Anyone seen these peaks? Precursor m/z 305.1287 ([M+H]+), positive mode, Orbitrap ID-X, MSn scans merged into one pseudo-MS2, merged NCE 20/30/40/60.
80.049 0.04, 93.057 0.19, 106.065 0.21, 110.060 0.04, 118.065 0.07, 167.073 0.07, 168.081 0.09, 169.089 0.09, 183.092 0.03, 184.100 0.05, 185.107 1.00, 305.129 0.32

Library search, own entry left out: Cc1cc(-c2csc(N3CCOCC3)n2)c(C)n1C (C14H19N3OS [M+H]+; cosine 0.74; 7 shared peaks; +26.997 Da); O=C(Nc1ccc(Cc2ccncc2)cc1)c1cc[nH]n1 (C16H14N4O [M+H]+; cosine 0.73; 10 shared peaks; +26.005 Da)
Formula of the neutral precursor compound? C19H16N2O2
Total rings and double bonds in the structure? 13
Structure, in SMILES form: O=C(Nc1ccc(Cc2ccncc2)cc1)c1ccccc1O
